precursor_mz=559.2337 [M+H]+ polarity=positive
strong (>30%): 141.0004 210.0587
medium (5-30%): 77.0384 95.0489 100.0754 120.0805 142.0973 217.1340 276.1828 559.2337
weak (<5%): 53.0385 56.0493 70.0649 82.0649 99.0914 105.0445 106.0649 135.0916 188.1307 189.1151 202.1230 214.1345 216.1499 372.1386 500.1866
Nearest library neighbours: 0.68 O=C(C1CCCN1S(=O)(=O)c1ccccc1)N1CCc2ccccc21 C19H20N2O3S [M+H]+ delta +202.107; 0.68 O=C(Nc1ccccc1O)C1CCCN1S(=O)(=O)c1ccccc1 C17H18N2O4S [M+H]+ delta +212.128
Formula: C26H34N6O6S
Which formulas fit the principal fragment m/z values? 210.0587 C10H12NO2S+, 141.0004 C6H5O2S+, 100.0754 C5H10NO+
Functional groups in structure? carboxylic acid, amide, sulfonamide, guanidine, benzene ring, pyrrolidine
Proposed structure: NC(N)=NCCCCC(=O)Nc1ccc(CC(NC(=O)C2CCCN2S(=O)(=O)c2ccccc2)C(=O)O)cc1
Which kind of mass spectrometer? Orbitrap ID-X
Which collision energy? merged NCE 20/45/60
